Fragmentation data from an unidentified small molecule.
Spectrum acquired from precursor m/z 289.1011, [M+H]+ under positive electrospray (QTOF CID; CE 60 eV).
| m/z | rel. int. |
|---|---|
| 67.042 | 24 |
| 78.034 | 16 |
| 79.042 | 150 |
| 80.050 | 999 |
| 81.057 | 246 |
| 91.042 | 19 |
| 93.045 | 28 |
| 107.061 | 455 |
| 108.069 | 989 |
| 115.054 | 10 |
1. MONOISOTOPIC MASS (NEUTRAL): 288.0932
2. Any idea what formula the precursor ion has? C15H17N2O2S+
3. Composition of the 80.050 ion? C5H6N+
4. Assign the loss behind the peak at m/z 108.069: C9H9O2S
5. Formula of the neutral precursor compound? C15H16N2O2S
6. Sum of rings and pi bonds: 9
7. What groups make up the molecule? aniline nitrogen, sulfonamide, benzene ring, pyridine
8. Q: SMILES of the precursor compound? Cc1ccncc1NS(=O)(=O)c1ccc2c(c1)CCC2
